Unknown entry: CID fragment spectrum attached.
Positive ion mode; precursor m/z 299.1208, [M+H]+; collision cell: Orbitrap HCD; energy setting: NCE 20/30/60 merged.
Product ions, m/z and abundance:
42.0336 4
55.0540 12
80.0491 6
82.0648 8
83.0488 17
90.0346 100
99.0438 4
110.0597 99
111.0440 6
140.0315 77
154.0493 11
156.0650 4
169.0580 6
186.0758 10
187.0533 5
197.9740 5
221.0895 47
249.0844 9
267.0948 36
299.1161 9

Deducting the [M+H]+ adduct from the precursor gives 299.1208 - 1.0073 = 298.1135 Da.
Got 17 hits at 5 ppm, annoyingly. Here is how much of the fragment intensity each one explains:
C7H16F2N8OS -0.2 ppm, 66%
C9H14N8O4 -0.9 ppm, 75%
C11H17F3N2O4 -1.7 ppm, 94%
C14H16F2N2O3 +2.1 ppm, 66%
C9H17ClF2N6O +5.0 ppm, 57%
Top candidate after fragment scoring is C11H17F3N2O4 at -1.7 ppm with RDBE 3.
Annotated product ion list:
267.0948 C10H14F3N2O3+, loss of methanol (CH4O)
221.0895 C9H12F3N2O+, loss of C2H6O3
154.0493 C7H8NO3+, loss of C4H10F3NO
140.0315 C4H5F3NO+, loss of C7H13NO3
110.0597 C6H8NO+, loss of C5H10F3NO3
83.0488 C5H7O+, loss of C6H11F3N2O3
55.0540 C4H7+, loss of C7H11F3N2O4
Best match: COC1(C(=O)O)CCN(C(=O)N(C)CC(F)(F)F)CC1 [C11H17F3N2O4]
